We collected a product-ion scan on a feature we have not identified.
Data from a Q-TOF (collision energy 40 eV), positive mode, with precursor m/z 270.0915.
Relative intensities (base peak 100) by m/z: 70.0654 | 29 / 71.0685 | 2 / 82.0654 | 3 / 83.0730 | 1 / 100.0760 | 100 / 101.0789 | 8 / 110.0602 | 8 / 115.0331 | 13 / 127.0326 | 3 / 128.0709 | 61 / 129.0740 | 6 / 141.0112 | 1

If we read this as [M+H]+, the neutral should be 270.0915 - 1.0073 = 269.0842 Da.
Formula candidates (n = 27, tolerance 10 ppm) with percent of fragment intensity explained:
C8H16FN3O4S -1.2 ppm, 95%
C11H15N3O3S +3.0 ppm, 96%
C8H19N3O3S2 -9.5 ppm, 91%
Fragment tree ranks C11H15N3O3S first (+3.0 ppm, RDBE 6).
Explaining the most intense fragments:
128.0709 C6H10NO2+, loss of C5H6N2OS
115.0331 C4H7N2S+, loss of C7H9NO3
110.0602 C6H8NO+, loss of C5H8N2O2S
100.0760 C5H10NO+, loss of C6H6N2O2S
82.0654 C5H8N+, loss of C6H8N2O3S
70.0654 C4H8N+, loss of C7H8N2O3S; pyrrolinium (proline/pyrrolidine immonium)
Annotated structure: 1-{[(4-methyl-1,3-thiazol-2-yl)carbamoyl]methyl}pyrrolidine-2-carboxylic acid (C11H15N3O3S), Cc1csc(NC(=O)CN2CCCC2C(=O)O)n1
